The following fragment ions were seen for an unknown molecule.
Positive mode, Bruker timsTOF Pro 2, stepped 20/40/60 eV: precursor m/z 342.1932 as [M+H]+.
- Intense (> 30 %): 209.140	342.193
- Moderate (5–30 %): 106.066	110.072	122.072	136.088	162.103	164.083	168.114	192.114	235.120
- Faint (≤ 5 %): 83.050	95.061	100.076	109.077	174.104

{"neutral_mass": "341.1852", "precursor_ion": "C18H24N5O2+", "fragments": "235.120 C11H15N4O2+, 209.140 C10H17N4O+, 192.114 C10H14N3O+, 168.114 C8H14N3O+, 164.083 C8H10N3O+, 122.072 C6H8N3+, 110.072 C5H8N3+, 106.066 C7H8N+", "formula": "C18H23N5O2", "rdbe": "10", "groups": "amide, aniline nitrogen, pyrimidine", "smiles": "Cc1nccc(NC2COCCC2NC(=O)c2[nH]ccc2C2CC2)n1"}
